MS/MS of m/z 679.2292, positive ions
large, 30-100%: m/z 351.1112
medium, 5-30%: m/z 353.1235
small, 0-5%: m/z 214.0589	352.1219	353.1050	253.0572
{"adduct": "[2M+Na]+", "formula": "C13H20N4O4S", "fragments": "214.0589 C9H9N3NaO2+", "groups": "amide; tertiary amine; sulfonamide; piperazine", "smiles": "Cc1cc(NC(=O)CN2CCN(S(=O)(=O)C3CC3)CC2)no1", "instrument": "Bruker timsTOF Pro 2", "collision_energy": "60 eV", "ccs": "265.6"}
